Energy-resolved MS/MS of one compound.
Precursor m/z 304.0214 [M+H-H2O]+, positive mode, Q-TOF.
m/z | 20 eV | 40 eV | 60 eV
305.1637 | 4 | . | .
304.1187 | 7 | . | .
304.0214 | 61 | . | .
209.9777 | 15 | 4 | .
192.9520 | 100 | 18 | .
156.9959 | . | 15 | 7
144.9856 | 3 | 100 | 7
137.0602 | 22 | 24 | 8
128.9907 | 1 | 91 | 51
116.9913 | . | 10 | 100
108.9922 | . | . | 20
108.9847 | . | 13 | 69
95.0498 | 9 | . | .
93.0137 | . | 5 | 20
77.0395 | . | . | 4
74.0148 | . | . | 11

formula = C12H13ClFNO4S
smiles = O=C(O)C1CCC(NS(=O)(=O)c2ccc(Cl)cc2F)C1
